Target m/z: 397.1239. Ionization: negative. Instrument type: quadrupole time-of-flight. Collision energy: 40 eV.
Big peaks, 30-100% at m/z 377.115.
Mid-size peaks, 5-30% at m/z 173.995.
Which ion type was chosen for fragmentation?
[M-H]-
Candidate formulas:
C21H20ClFN4O (+0.5 ppm), C19H27O5PS (-1.3 ppm), C11H18ClF3N10O (+1.5 ppm), C20H25Cl2FN2O (-4.1 ppm), C14H22F3N4O4P (-4.8 ppm); 163 CHNOPSFCl formulas within 10 ppm
Formula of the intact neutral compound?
C21H20ClFN4O
Assign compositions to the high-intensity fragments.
377.115 C21H18ClN4O-
Name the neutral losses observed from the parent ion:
FH (hydrogen fluoride) to 377.115
Best-matching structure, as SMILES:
C1CCCCn2c1nnc2-c1cccc(NC(=O)Cc2c(F)cccc2Cl)c1
